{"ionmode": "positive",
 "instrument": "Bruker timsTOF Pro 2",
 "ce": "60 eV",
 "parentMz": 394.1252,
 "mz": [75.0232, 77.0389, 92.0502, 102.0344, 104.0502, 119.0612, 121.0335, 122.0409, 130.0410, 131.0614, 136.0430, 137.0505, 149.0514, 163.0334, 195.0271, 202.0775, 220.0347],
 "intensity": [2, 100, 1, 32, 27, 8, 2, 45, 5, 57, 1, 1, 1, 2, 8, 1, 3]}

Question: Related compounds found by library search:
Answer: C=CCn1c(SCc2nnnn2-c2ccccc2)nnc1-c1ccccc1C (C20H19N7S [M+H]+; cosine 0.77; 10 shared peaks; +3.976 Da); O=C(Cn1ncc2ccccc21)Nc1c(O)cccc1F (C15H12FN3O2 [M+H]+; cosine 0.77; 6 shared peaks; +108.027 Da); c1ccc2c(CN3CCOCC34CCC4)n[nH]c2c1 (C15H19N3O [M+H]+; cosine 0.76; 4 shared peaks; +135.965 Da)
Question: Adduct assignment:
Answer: [M+H]+
Question: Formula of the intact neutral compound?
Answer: C19H16FN7S
Question: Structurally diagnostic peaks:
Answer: 77.0389 = phenyl
Question: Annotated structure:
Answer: C=CCn1c(SCc2nnnn2-c2ccccc2)nnc1-c1ccccc1F
